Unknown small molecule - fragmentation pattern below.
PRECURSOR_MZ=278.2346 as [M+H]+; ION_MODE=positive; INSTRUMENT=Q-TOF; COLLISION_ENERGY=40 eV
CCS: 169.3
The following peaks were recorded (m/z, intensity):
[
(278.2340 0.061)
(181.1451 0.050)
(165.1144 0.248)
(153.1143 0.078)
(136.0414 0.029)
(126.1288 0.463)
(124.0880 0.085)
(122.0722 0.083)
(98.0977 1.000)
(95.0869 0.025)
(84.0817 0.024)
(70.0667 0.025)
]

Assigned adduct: [M+H]+. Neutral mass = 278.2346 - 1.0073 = 277.2273 Da.
5 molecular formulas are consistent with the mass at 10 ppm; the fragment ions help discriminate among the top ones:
C12H28FN5O -1.7 ppm, 72%
C15H27N5 +2.4 ppm, 99%
C14H32ClN3 -4.2 ppm, 12%
C14H31NO4 +7.3 ppm, 12%
C12H31N5S -9.7 ppm, 72%
On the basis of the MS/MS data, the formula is C15H27N5 (+2.4 ppm; 5 rings and double bonds).
Main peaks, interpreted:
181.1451 C9H17N4+, loss of C6H11N
165.1144 C8H13N4+, loss of C7H15N
153.1143 C7H13N4+, loss of C8H15N
126.1288 C8H16N+, loss of C7H12N4
124.0880 C6H10N3+, loss of C9H18N2
122.0722 C6H8N3+, loss of C9H20N2
98.0977 C6H12N+, loss of C9H16N4
Which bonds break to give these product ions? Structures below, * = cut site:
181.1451 *CCN(C)c1ccnc(N(C)C)n1
165.1144 *CN(C)c1ccnc(N(C)C)n1
153.1143 *N(C)c1ccnc(N(C)C)n1
126.1288 *CCC1CCCCN1C
Output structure CN(C)c1nccc(N(C)CCC2CCCCN2C)n1, formula C15H27N5.
